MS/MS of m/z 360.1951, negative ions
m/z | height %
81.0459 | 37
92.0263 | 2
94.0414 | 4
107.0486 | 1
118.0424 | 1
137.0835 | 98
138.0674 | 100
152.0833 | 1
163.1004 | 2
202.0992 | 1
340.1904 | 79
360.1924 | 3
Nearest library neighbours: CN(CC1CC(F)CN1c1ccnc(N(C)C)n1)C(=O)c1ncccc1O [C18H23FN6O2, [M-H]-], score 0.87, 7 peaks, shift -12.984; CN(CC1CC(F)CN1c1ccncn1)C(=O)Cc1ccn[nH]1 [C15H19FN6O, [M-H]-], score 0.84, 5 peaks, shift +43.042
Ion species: [M-H]-
Exact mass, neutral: 361.2026
Give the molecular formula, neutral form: C17H24FN7O
Please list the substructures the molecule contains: amide, pyrrolidine, imidazole, pyrimidine
Structure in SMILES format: Cc1nc(C(=O)N(C)CC2CC(F)CN2c2ccnc(N(C)C)n2)c[nH]1
MS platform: Bruker timsTOF Pro 2
Collision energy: 20/40/60 eV combined
CCS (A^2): 191.5
